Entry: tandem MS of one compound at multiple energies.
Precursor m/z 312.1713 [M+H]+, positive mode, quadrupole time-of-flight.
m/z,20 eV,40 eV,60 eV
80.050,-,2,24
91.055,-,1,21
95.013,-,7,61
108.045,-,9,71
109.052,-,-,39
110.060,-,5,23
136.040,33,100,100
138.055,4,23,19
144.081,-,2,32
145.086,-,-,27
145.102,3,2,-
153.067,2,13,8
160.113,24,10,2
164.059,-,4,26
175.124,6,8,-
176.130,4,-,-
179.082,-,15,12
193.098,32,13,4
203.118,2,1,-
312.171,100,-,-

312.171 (C18H22N3O2+) rules the low-energy spectrum, and 136.040 (C7H6NO2+) rules the high-energy one.
Fragments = 193.098 C10H13N2O2+; 179.082 C9H11N2O2+; 164.059 C8H8N2O2+; 160.113 C11H14N+; 153.067 C7H9N2O2+; 144.081 C10H10N+; 138.055 C7H8NO2+; 136.040 C7H6NO2+
Formula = C18H21N3O2
Smiles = CC1CN(C)c2ccccc2CN1C(=O)c1ccc(=O)n(C)c1
